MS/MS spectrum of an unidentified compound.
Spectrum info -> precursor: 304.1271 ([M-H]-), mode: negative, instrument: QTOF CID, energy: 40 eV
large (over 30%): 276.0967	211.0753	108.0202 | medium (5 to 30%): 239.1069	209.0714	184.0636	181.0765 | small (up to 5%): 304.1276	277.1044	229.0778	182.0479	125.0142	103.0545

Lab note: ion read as [M-H]-, so M = 304.1271 + 1.0073 = 305.1344 Da.
Searched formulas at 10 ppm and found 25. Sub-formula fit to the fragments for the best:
C16H17F2N3O +1.3 ppm, 99%
C11H17F6N3 +5.6 ppm, 94%
C9H14F3N9 +6.4 ppm, 91%
C11H20FN5O2S +7.2 ppm, 99%
C11H23F3NO3P -7.8 ppm, 94%
Parsimony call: C16H17F2N3O (+1.3 ppm, RDBE 9) beats C11H20FN5O2S, which covers the fragments equally but needs more heteroatom kinds.
Key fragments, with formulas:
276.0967 C14H12F2N3O-, loss of ethylene (C2H4)
239.1069 C14H13N3O-, loss of C2H3F2
211.0753 C12H9N3O-, loss of C4H7F2
209.0714 C13H9N2O-, loss of C3H7F2N
184.0636 C11H8N2O-, loss of C5H8F2N
182.0479 C11H6N2O-, loss of C5H10F2N
108.0202 C4H2N3O-, loss of C12H14F2
103.0545 C8H7-, loss of C8H9F2N3O
Annotated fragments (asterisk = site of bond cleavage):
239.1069 *n1cc(NC(=O)c2ccc(C3CCC3)cc2)cn1
108.0202 *C(=O)Nc1cnn(*)c1
What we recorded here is 4-cyclobutyl-N-[1-(2,2-difluoroethyl)-1H-pyrazol-4-yl]benzamide, with formula C16H17F2N3O and SMILES O=C(Nc1cnn(CC(F)F)c1)c1ccc(C2CCC2)cc1.
